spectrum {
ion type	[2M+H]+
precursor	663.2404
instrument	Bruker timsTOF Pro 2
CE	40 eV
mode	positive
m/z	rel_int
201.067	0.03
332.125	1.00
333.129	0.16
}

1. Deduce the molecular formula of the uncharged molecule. C16H17N3O5
2. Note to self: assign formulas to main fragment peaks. 332.125 C16H18N3O5+
3. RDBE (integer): 10
4. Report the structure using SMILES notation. Cc1cccc2c(=O)n(CC(=O)N3CCOCC3C(=O)O)cnc12
